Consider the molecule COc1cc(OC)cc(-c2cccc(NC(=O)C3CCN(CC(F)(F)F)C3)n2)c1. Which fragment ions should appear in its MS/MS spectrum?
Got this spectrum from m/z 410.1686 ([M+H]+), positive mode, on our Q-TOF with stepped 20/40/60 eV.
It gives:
m/z 83.0108 33 = C2H2F3+; 110.0221 218 = C3H3F3N+; 150.0534 74 = C6H7F3N+; 152.0692 556 = C6H9F3N+; 162.0534 28 = C7H7F3N+; 173.0718 70; 180.0639 105 = C7H9F3NO+; 185.0730 26; 188.0948 35 = C11H12N2O+; 199.0625 46 = C12H9NO2+; 214.0864 91 = C13H12NO2+; 215.0851 38; 216.0901 147; 231.1136 676; 243.1136 102; 257.0920 45 = C14H13N2O3+; 299.1391 22 = C17H19N2O3+; 311.1401 32 = C18H19N2O3+; 392.1590 29 = C20H21F3N3O2+; 410.1702 999 = C20H23F3N3O3+.
Ion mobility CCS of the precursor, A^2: 196.1
